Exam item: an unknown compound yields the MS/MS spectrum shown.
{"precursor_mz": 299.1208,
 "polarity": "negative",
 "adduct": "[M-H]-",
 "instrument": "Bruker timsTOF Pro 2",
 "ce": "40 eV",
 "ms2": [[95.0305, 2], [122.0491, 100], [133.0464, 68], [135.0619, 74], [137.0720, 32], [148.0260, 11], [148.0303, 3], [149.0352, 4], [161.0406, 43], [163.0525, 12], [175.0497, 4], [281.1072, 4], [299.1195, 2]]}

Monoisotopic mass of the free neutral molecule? 300.1274. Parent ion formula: C17H16FN2O2-. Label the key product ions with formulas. 161.0406 C10H6FO-; 137.0720 C7H9N2O-; 135.0619 C9H8F-; 133.0464 C9H6F-; 122.0491 C6H6N2O-. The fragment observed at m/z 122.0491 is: C6H6N2O-. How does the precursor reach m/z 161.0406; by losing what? C7H10N2O. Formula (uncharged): C17H17FN2O2. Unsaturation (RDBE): 10. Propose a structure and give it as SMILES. Cc1cc(=O)n(C)cc1NC(=O)C1CC1c1ccc(F)cc1.
